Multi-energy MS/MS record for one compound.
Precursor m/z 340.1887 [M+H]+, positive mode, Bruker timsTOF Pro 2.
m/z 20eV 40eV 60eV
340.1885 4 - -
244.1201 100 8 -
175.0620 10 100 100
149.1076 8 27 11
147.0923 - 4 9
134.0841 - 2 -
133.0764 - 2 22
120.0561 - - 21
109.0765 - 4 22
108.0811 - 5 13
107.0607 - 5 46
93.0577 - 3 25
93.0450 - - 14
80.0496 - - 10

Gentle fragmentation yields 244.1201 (C12H14N5O+) as the main ion, while stronger fragmentation makes 175.0620 (C8H7N4O+) the main ion.
{"fragments": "244.1201 C12H14N5O+, 175.0620 C8H7N4O+, 149.1076 C9H13N2+, 133.0764 C8H9N2+, 120.0561 C6H6N3+, 109.0765 C6H9N2+, 108.0811 C7H10N+, 107.0607 C6H7N2+", "formula": "C17H21N7O", "smiles": "Cc1cc(C)n2nc(C(=O)N3CCCC3c3cn(C)nc3C)nc2n1"}
